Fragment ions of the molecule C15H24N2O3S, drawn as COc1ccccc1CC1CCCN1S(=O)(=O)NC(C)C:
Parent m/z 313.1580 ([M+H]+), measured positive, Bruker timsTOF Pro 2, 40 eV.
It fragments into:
77.0394 3
91.0549 100
93.0706 15
121.0653 97
128.0629 4
143.0858 4
147.0808 4
160.0868 5
160.1130 3
163.0539 2
175.1088 8
190.1234 5
Ion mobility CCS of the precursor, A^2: 165.3
